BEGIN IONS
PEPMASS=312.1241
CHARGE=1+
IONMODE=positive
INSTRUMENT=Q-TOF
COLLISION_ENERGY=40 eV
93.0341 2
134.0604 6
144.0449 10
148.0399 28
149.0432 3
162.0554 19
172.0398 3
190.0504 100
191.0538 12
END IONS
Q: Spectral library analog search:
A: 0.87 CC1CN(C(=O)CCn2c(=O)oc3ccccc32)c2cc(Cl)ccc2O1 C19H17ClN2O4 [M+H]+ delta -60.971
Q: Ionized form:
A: [M+H]+
Q: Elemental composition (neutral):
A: C18H17NO4
Q: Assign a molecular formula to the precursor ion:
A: C18H18NO4+
Q: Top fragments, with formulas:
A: 190.0504 C10H8NO3+, 172.0398 C10H6NO2+, 162.0554 C9H8NO2+, 148.0399 C8H6NO2+, 144.0449 C9H6NO+, 134.0604 C8H8NO+
Q: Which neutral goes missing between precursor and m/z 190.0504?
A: C8H10O
Q: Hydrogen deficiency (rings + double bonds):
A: 11
Q: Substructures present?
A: ester, imide, benzene ring
Q: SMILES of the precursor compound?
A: CCC(=O)Oc1cccc(N2C(=O)C3C4C=CC(C4)C3C2=O)c1
Q: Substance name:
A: 3-{3,5-dioxo-4-azatricyclo[5.2.1.0,2,6]dec-8-en-4-yl}phenyl propanoate
